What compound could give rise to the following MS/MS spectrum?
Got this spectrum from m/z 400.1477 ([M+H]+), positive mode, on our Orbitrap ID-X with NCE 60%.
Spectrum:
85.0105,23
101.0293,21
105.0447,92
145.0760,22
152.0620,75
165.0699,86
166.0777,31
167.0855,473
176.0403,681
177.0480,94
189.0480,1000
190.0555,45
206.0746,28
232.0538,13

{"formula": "C24H21N3OS", "class": "Benzene and substituted derivatives / Diphenylmethanes", "groups": "amide, benzene ring, pyridine, thiazole", "smiles": "O=C(NCCc1csc(-c2ccncc2)n1)C(c1ccccc1)c1ccccc1"}
